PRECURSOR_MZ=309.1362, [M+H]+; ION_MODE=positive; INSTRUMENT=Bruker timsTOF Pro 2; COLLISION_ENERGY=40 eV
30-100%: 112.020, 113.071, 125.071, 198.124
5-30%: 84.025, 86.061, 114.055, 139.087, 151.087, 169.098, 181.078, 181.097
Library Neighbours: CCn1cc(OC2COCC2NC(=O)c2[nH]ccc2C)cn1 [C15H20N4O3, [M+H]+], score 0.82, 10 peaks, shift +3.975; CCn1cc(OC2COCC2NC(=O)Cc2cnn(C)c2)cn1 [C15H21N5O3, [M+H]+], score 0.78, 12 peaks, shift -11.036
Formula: C14H17FN4O3
Smiles: CCn1cc(OC2COCC2NC(=O)c2cc(F)c[nH]2)cn1
Name: N-[(3S,4S)-4-[(1-ethyl-1H-pyrazol-4-yl)oxy]oxolan-3-yl]-4-fluoro-1H-pyrrole-2-carboxamide
